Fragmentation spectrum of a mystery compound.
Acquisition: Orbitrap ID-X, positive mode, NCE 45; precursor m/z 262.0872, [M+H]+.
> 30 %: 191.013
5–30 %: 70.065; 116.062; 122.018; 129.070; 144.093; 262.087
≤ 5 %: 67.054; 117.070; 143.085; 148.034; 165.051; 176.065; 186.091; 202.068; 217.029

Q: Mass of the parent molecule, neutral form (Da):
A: 261.0799
Q: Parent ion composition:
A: C12H15F3NS+
Q: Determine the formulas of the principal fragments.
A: 217.029 C10H8F3S+; 202.068 C12H12NS+; 191.013 C8H6F3S+; 144.093 C11H12+; 129.070 C10H9+; 122.018 C7H6S+; 116.062 C9H8+; 70.065 C4H8N+
Q: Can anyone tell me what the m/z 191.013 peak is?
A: C8H6F3S+
Q: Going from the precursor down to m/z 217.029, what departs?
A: C2H7N
Q: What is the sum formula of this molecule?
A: C12H14F3NS
Q: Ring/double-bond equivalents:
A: 5
Q: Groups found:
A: secondary amine, thioether, benzene ring, piperidine, trifluoromethyl
Q: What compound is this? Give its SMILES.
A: FC(F)(F)Sc1ccc(C2CCCNC2)cc1
